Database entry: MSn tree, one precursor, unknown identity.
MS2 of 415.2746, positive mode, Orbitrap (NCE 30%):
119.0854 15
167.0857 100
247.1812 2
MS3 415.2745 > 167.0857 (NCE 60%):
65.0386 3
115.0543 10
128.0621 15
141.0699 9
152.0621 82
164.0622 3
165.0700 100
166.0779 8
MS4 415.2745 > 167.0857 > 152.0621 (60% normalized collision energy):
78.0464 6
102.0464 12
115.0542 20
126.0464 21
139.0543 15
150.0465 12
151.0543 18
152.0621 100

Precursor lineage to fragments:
C28H35N2O+ -(C15H24N2O)-> C13H11+ -(CH3)-> C12H8+
{"adduct": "[M+H]+", "formula": "C28H34N2O", "class": "Benzene and substituted derivatives / Diphenylmethanes", "smiles": "c1ccc(CCCN2CCN(CCOC(c3ccccc3)c3ccccc3)CC2)cc1"}
